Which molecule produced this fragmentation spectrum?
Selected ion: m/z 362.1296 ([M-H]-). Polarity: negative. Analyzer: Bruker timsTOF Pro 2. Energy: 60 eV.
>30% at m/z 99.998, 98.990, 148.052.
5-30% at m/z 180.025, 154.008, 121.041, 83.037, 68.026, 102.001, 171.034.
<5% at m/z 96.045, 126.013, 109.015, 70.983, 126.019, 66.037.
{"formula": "C16H21N5O3S", "groups": "amide, imide, urea, thioether, furan", "smiles": "CC(Sc1nncn1Cc1ccco1)C(=O)NC(=O)NC1CCCC1"}
